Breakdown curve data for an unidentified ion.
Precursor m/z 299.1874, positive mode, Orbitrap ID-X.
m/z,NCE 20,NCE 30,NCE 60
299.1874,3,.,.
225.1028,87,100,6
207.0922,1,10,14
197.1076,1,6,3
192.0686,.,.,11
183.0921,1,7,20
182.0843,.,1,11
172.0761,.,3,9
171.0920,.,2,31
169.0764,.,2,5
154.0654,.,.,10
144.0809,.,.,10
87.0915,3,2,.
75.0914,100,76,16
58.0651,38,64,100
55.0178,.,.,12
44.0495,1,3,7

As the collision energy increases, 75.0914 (C3H11N2+) gives way to 58.0651 (C3H8N+) as the dominant ion.
Question: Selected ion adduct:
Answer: [M+H]+
Question: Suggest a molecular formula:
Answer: C17H22N4O
Question: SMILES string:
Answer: C=CC(=O)Nc1cccc(-c2c[nH]cc2CN(C)CCN)c1
